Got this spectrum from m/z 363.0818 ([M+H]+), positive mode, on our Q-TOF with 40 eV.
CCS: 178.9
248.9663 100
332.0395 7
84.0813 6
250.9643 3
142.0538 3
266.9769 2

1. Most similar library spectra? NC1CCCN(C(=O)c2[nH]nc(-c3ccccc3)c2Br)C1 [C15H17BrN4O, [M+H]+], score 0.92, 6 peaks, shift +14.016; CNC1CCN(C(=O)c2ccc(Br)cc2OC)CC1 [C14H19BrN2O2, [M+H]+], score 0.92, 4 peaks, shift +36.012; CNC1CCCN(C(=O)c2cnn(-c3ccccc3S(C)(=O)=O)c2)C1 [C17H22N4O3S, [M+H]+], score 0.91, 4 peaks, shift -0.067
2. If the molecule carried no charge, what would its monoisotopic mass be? 362.0742
3. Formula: C16H19BrN4O
4. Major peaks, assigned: 332.0395 C15H15BrN3O+, 248.9663 C10H6BrN2O+, 84.0813 C5H10N+
5. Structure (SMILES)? CNC1CCCN(C(=O)c2ccn(-c3cccc(Br)c3)n2)C1
